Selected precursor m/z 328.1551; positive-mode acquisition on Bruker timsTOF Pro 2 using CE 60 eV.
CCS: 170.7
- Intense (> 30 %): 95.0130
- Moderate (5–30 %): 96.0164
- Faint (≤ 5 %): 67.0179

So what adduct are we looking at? [M+H]+
Suggest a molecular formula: C19H21NO4
Which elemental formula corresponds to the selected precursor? C19H22NO4+
Top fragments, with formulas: 95.0130 C5H3O2+
Structure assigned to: ethyl 2-[N-cyclopropyl-1-(furan-3-yl)formamido]-3-phenylpropanoate
Structure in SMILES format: CCOC(=O)C(Cc1ccccc1)N(C(=O)c1ccoc1)C1CC1
